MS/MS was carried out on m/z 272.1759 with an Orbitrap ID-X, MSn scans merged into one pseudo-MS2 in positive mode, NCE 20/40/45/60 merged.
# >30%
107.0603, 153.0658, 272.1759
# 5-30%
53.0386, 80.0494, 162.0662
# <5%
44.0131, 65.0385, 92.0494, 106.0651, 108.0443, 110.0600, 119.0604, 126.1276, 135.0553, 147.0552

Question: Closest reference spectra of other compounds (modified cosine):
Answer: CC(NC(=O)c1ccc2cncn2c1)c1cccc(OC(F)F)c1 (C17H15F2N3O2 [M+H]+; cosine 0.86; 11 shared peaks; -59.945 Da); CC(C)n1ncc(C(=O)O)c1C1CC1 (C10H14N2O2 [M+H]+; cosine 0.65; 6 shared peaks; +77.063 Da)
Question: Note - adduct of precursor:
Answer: [M+H]+
Question: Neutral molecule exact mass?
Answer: 271.1685
Question: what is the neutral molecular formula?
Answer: C16H21N3O
Question: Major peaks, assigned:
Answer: 162.0662 C8H8N3O+, 80.0494 C5H6N+, 53.0386 C4H5+
Question: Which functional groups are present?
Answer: amide; pyridine; imidazole
Question: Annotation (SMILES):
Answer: CC1(C)CCC(NC(=O)c2ccc3cncn3c2)CC1
